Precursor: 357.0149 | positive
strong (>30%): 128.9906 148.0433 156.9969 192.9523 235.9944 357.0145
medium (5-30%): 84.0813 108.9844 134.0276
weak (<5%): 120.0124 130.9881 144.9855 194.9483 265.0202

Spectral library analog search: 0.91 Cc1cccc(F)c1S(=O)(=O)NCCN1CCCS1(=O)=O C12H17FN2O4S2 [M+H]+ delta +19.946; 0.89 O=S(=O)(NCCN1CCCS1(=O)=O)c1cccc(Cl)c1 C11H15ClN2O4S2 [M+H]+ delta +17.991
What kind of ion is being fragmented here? [M+H]+
Monoisotopic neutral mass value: 356.0068
Candidate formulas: C16H5FN2O7 (-1.3 ppm), C11H14ClFN2O4S2 (+2.4 ppm), C21H9O2PS (+4.3 ppm), C16H14ClFO2S2 (-8.9 ppm); 168 CHNOPSFCl formulas within 10 ppm
What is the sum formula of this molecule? C11H14ClFN2O4S2
Annotated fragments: 235.9944 C8H8ClFNO2S+, 148.0433 C5H10NO2S+, 134.0276 C4H8NO2S+, 128.9906 C6H3ClF+, 120.0124 C3H6NO2S+, 108.9844 C6H2Cl+, 84.0813 C5H10N+
Translate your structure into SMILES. O=S(=O)(NCCN1CCCS1(=O)=O)c1cccc(Cl)c1F
Instrument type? Bruker timsTOF Pro 2
Collision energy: stepped 20/40/60 eV
Collision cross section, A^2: 172.5
